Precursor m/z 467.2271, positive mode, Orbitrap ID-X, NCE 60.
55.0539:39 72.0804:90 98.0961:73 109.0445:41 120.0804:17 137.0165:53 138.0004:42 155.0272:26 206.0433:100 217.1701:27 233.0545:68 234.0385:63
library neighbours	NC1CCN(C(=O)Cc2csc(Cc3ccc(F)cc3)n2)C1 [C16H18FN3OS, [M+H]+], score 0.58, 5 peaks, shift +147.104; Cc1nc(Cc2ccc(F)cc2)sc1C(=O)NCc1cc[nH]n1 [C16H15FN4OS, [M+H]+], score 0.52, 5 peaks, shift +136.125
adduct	[M+H]+
formula	C26H31FN4OS
fragments	206.0433 C11H9FNS+, 98.0961 C6H12N+, 72.0804 C4H10N+
smiles	O=C(Cc1csc(Cc2ccc(F)cc2)n1)NCCCCN1CCN(c2ccccc2)CC1
